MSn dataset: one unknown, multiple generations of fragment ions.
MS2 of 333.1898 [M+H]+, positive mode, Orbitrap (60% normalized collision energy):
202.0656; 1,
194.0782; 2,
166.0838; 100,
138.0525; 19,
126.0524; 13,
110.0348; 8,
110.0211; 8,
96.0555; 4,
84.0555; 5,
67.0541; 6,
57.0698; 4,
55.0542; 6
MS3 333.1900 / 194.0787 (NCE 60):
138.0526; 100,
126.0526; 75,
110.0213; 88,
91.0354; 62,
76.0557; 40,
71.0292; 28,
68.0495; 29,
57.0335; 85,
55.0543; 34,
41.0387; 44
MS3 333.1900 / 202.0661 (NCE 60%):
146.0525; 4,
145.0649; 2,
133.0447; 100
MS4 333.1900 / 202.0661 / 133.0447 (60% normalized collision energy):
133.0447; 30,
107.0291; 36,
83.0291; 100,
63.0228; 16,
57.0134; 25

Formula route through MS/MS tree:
C15H24F3N4O+, minus C7H13N3 gives C8H11F3NO+
- Molecular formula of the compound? C15H23F3N4O
- Candidate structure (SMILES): CC(C)(C)n1cc(NC(=O)C2CCCN(CC(F)(F)F)C2)cn1
